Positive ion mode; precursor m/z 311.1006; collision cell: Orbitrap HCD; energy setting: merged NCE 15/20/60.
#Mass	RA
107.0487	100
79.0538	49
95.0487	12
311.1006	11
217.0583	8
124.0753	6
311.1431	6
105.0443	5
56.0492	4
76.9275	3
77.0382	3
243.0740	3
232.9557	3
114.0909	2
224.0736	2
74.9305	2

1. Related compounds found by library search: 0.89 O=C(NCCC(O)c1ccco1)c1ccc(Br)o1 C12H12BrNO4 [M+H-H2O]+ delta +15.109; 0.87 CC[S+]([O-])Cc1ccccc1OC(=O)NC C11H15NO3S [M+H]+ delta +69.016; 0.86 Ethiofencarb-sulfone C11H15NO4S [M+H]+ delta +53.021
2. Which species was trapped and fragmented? [M+H-H2O]+
3. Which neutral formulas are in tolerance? C17H19ClF2O2 (-0.8 ppm), C15H15F3N2O3 (+1.3 ppm), C14H20ClF3O3 (-4.3 ppm); 38 CHNOPSFCl formulas within 5 ppm
4. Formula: C15H15F3N2O3
5. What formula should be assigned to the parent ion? C15H14F3N2O2+
6. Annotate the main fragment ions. 217.0583 C9H8F3N2O+, 124.0753 C7H10NO+, 107.0487 C7H7O+, 105.0443 C6H5N2+, 95.0487 C6H7O+, 79.0538 C6H7+, 77.0382 C6H5+, 56.0492 C3H6N+
7. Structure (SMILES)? FC(F)(F)c1ccc(NC(=O)NCCC(O)c2ccco2)cc1
